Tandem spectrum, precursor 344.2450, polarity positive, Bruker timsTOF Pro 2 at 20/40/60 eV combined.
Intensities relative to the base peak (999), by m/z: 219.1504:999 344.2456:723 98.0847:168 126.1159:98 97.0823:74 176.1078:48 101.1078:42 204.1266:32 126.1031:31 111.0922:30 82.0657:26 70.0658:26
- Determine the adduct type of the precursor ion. [M+H]+
- Any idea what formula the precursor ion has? C19H30N5O+
- Suggest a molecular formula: C19H29N5O
- In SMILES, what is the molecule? c1(C(C)C)nnc(CN2CCN(CCOc3ccccc3)CC2)n1C
